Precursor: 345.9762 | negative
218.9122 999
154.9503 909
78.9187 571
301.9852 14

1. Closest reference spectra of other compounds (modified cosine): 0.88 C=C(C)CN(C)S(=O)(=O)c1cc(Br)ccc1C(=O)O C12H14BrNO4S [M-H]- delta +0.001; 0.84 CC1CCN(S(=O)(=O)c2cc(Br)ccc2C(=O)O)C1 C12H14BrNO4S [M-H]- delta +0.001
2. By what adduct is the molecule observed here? [M-H]-
3. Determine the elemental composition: C12H14BrNO4S
4. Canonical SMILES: O=C(O)C1CCCCN1S(=O)(=O)c1ccc(Br)cc1
5. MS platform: Bruker timsTOF Pro 2
6. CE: 40 eV
7. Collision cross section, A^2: 167.2
